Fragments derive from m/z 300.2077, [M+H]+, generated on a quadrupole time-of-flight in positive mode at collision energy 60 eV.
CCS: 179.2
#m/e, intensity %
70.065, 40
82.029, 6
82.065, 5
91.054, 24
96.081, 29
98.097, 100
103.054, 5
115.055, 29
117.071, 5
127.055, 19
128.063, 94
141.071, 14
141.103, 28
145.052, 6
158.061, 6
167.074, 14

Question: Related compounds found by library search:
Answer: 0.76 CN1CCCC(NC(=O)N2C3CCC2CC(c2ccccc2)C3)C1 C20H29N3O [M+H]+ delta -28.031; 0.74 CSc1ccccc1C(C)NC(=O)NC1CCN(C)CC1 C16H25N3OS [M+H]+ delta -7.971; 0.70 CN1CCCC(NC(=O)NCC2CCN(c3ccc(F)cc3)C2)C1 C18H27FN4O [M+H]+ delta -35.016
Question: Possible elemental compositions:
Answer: C15H26FN3O2 (-1.6 ppm), C18H25N3O (+2.2 ppm), C17H30ClNO (-3.9 ppm), C11H22FN9 (+7.4 ppm), C15H29N3OS (-9.1 ppm); 11 CHNOPSFCl formulas within 10 ppm
Question: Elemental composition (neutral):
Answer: C18H25N3O
Question: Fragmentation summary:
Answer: 141.103 C7H13N2O+, 141.071 C11H9+, 128.063 C10H8+, 127.055 C10H7+, 115.055 C9H7+, 98.097 C6H12N+, 96.081 C6H10N+, 70.065 C4H8N+
Question: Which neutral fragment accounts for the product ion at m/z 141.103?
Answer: C11H13N
Question: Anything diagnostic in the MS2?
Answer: 70.065 = pyrrolinium (proline/pyrrolidine immonium)
Question: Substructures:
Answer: tertiary amine; urea; benzene ring; pyrrolidine
Question: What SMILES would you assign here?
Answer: CN1CCCC1CNC(=O)N1CCC=C(c2ccccc2)C1
